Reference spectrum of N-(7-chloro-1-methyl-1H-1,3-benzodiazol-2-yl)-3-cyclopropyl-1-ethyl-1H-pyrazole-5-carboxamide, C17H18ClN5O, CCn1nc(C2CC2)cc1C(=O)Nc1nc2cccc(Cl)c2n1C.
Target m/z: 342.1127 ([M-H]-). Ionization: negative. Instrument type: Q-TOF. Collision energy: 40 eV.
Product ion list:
m/z 107.062(100)|178.018(6)|180.034(16)|206.013(13)|314.082(5)|342.113(37).
